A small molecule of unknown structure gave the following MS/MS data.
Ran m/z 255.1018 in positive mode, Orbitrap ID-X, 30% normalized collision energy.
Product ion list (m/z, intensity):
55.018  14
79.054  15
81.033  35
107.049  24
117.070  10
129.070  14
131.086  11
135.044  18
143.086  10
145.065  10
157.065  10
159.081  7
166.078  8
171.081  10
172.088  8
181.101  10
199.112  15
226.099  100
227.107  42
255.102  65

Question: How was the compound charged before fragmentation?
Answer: [M+H]+
Question: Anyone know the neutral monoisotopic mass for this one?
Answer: 254.0943
Question: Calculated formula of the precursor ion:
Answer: C16H15O3+
Question: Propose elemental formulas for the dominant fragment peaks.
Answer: 227.107 C15H15O2+; 226.099 C15H14O2+; 199.112 C14H15O+; 135.044 C8H7O2+; 107.049 C7H7O+; 81.033 C5H5O+; 79.054 C6H7+; 55.018 C3H3O+
Question: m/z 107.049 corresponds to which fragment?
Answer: C7H7O+
Question: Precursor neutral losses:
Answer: CO (carbon monoxide) to 227.107
Question: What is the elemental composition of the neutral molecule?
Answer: C16H14O3
Question: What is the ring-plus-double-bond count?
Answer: 10
Question: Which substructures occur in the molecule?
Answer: ketone, furan
Question: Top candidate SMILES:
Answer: O=C1C(=Cc2ccco2)CCCC1=Cc1ccco1
